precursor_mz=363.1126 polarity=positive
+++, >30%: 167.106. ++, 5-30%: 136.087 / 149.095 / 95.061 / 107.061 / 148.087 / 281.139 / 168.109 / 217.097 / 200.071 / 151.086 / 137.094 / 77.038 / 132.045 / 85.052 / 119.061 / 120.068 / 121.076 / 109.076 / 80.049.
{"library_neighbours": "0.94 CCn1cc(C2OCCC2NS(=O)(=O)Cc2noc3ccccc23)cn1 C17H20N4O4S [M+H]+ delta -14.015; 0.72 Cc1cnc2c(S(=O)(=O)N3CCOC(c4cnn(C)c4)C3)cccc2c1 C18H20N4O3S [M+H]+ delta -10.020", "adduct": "[M+H]+", "neutral_mass": "362.1049", "candidate_formulas": "C16H18N4O4S (+1.2 ppm), C10H24Cl2N6O2S (-1.5 ppm), C15H21F2N2O2PS (+6.6 ppm), C19H20ClFN2S (+9.2 ppm); 113 CHNOPSFCl formulas within 10 ppm", "formula": "C16H18N4O4S", "fragments": "136.087 C7H10N3+, 107.061 C6H7N2+, 95.061 C5H7N2+", "smiles": "Cn1cc(C2OCCC2NS(=O)(=O)Cc2noc3ccccc23)cn1", "instrument": "Bruker timsTOF Pro 2", "collision_energy": "stepped 20/40/60 eV", "ccs": "181.4"}
